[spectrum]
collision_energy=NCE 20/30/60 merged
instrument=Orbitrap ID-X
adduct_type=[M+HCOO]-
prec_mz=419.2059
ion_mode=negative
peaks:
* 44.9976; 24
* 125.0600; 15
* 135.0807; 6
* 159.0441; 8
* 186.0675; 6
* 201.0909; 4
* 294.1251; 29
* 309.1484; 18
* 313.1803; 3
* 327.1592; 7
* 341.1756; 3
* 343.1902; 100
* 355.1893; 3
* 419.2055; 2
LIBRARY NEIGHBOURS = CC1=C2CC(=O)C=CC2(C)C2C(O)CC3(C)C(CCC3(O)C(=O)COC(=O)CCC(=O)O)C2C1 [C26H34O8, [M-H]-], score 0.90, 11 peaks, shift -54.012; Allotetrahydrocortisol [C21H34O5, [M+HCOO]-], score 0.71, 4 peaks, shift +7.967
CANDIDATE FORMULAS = C15H27FN6O4 (-0.2 ppm), C15H33ClF2N4S (-1.5 ppm), C10H28ClFN10O2 (+2.1 ppm), C22H30O5 (-4.3 ppm), C14H30F3N4O2P (+4.9 ppm); 28 CHNOPSFCl formulas within 5 ppm
FORMULA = C22H30O5
FRAGMENTS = 343.1902 C21H27O4-, 309.1484 C20H21O3-, 294.1251 C19H18O3-
SMILES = CC1CC2C(C(O)CC3(C)C2CCC3(O)C(=O)CO)C2(C)C=CC(=O)C=C12
NAME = methylprednisolone
